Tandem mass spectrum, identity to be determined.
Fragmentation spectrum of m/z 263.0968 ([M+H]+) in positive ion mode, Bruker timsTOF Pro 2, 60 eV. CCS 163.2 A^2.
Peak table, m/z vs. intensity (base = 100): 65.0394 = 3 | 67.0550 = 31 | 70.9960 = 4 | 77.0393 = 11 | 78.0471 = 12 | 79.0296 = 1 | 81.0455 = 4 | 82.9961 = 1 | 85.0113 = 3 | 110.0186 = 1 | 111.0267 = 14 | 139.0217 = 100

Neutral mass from [M+H]+: 263.0968 - 1.0073 = 262.0895 Da.
24 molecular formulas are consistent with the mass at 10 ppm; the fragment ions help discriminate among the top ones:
C9H15FN4O2S -1.7 ppm, 100%
C12H14N4OS +2.6 ppm, 100%
C10H19N2O2PS -3.7 ppm, 100%
C11H19ClN2OS -4.3 ppm, 100%
C11H18O5S +7.7 ppm, 97%
Equal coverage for C12H14N4OS and C9H15FN4O2S in the MS/MS; the formula we report is C12H14N4OS (+2.6 ppm, RDBE 8).
Product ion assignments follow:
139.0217 C7H7OS+, loss of C5H8N4
111.0267 C6H7S+, loss of C6H8N4O
81.0455 C4H5N2+, loss of C8H10N2OS
Confirmed: c1(C)sc(C(=O)NCc2nccc(N)n2)cc1C (C12H14N4OS).
